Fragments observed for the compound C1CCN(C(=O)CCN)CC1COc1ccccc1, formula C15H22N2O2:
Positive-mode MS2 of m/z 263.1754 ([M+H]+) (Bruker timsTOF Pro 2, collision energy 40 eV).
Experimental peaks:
msms = [(70.0660, 5, "C4H8N+"), (77.0392, 25, "C6H5+"), (79.0547, 20, "C6H7+"), (81.0705, 14, "C6H9+"), (84.0810, 6, "C5H10N+"), (91.0546, 12, "C7H7+"), (96.0811, 16, "C6H10N+"), (98.0969, 83, "C6H12N+"), (105.0702, 10, "C8H9+"), (107.0495, 100, "C7H7O+"), (119.0496, 10, "C8H7O+"), (124.0759, 9, "C7H10NO+"), (133.0652, 26, "C9H9O+"), (152.1073, 7, "C9H14NO+"), (192.1387, 53, "C12H18NO+"), (246.1493, 29, "C15H20NO2+")]
